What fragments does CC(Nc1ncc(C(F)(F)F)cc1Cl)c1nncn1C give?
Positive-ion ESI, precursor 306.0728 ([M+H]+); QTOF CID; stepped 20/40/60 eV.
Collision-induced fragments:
m/z | intensity | Ion
84.056 | 100 | C3H6N3+
110.072 | 51 | C5H8N3+
141.026 | 4 | C6H3F2N2+
179.983 | 8 | C6H2ClF3N+
187.049 | 7 | C8H6F3N2+
196.014 | 11 | 
197.010 | 9 | C6H5ClF3N2+
223.025 | 60 | C8H7ClF3N2+
306.074 | 27 | C11H12ClF3N5+
Collision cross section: 164.9
